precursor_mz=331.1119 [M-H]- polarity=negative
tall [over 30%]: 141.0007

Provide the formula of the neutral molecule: C17H20N2O3S. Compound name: N'-(4-butoxybenzylidene)benzenesulfonohydrazide. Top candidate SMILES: CCCCOc1ccc(C=NNS(=O)(=O)c2ccccc2)cc1. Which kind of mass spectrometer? Orbitrap ID-X. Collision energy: NCE 20.
